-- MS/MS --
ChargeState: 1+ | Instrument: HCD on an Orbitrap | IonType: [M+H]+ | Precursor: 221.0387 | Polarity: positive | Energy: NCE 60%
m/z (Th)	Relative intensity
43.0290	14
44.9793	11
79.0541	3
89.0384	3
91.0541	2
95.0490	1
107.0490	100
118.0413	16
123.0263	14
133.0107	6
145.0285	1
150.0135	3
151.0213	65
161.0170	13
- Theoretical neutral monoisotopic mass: 220.0306
- Ion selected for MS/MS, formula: C10H9N2O2S+
- MS2 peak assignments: 161.0170 C8H5N2S+; 151.0213 C8H7OS+; 123.0263 C7H7S+; 118.0413 C8H6O+; 43.0290 CH3N2+
- The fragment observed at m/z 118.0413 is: C8H6O+
- Which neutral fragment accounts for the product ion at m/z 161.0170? C2H4O2
- Predicted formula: C10H8N2O2S
- Index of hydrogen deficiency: 8
- State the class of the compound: Phenols / 1-hydroxy-2-unsubstituted benzenoids
- Annotated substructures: phenol, thioether, benzene ring
- Tentative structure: NC1=NC(=O)C(=Cc2ccc(O)cc2)S1
- What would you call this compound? Z-5-(4-Hydroxybenzylidene)-2-imino-1,3-thiazolidin-4-one
